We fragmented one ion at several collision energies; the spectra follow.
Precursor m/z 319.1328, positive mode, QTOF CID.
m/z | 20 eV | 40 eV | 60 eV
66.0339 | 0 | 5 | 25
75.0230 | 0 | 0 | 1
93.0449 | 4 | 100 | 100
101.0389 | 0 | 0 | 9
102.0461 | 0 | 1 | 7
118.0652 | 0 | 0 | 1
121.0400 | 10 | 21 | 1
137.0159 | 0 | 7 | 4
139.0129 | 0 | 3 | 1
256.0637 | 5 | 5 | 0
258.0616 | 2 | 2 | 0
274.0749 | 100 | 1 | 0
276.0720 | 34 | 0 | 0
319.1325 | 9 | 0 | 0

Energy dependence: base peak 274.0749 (C14H13ClN3O+) at low CE -> 93.0449 (C5H5N2+) at high CE.
Adduct	[M+H]+
Fragments	274.0749 C14H13ClN3O+, 121.0400 C6H5N2O+, 93.0449 C5H5N2+, 66.0339 C4H4N+
Formula	C16H19ClN4O
Smiles	c1nc(C(=O)NCC(c2ccccc2Cl)N(C)C)cnc1C
Name	N-[2-(2-chlorophenyl)-2-(dimethylamino)ethyl]-5-methylpyrazine-2-carboxamide
